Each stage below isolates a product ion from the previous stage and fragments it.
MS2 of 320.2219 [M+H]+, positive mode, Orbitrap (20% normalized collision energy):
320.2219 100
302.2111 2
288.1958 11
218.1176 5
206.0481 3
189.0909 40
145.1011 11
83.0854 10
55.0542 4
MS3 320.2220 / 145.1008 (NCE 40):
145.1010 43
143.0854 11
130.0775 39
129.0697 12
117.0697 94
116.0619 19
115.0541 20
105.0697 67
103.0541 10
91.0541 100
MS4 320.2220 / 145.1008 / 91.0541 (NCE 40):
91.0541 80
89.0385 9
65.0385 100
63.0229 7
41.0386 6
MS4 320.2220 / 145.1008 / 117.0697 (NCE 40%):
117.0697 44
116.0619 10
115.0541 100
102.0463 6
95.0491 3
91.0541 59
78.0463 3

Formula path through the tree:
C19H30NO3+, minus C8H17NO3 gives C11H13+, minus C4H6 gives C7H7+
C19H30NO3+, minus C8H17NO3 gives C11H13+, minus C2H4 gives C9H9+
1. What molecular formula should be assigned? C19H29NO3
2. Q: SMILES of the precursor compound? COCC(CC(C)C)NCC1CCCc2ccc(C(=O)O)cc21
3. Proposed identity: 8-{[(1-methoxy-4-methylpentan-2-yl)amino]methyl}-5,6,7,8-tetrahydronaphthalene-2-carboxylic acid
